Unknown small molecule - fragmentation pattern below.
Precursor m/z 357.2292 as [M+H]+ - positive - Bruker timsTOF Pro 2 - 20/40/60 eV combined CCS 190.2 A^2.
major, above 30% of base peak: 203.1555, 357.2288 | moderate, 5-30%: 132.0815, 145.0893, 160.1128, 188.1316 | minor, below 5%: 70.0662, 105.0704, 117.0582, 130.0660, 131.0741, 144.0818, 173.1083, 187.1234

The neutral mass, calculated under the [M+H]+ assumption, is 357.2292 - 1.0073 = 356.2219 Da.
Neutral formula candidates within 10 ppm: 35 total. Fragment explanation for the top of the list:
C13H28N10S 0.0 ppm, 97%
C20H28N4O2 +2.0 ppm, 97%
C15H26F2N8 -8.2 ppm, 97%
C25H28N2 -9.3 ppm, 97%
C16H24N10 +9.5 ppm, 97%
C20H28N4O2 and C25H28N2 explain the fragments about equally well. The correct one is C20H28N4O2 (+2.0 ppm, RDBE 9).
Working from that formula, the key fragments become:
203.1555 C13H19N2+, loss of C7H10N2O2
188.1316 C12H16N2+, loss of C8H13N2O2
160.1128 C11H14N+, loss of C9H15N3O2
145.0893 C10H11N+, loss of C10H18N3O2
132.0815 C9H10N+, loss of C11H19N3O2
Fragments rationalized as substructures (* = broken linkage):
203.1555 *CN1CCN(c2cc(C)ccc2C)CC1
188.1316 *N1CCN(c2cc(C)ccc2C)CC1
The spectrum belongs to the C20H28N4O2 compound C1CCOCC1c1nnc(CN2CCN(c3cc(C)ccc3C)CC2)o1.
